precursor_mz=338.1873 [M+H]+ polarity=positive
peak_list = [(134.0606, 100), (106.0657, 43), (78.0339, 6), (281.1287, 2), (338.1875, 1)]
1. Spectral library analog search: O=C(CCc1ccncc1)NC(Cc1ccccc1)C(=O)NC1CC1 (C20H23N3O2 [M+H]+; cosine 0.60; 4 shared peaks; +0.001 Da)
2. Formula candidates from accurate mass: C10H24FN9OS (-2.5 ppm), C20H23N3O2 (+3.0 ppm), C17H24F5N (-8.5 ppm), C25H23N (-9.0 ppm), C14H28ClN3O4 (+9.5 ppm); 29 CHNOPSFCl formulas within 10 ppm
3. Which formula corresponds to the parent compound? C20H23N3O2
4. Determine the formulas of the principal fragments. 134.0606 C8H8NO+; 106.0657 C7H8N+; 78.0339 C5H4N+
5. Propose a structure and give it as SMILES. O=C(CCc1ccccn1)NC(Cc1ccccc1)C(=O)NC1CC1
6. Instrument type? Bruker timsTOF Pro 2
7. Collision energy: 20/40/60 eV combined
8. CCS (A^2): 182.1
